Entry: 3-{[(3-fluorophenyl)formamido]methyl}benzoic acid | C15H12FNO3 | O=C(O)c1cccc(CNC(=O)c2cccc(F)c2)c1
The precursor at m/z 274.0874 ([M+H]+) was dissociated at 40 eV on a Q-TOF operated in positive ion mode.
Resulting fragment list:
77.039:15[C6H5+] 79.054:11[C6H7+] 89.039:8[C7H5+] 91.055:5[C7H7+] 95.030:11[C6H4F+] 107.050:15 123.025:43[C7H4FO+] 135.045:100
Collision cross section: 165.0
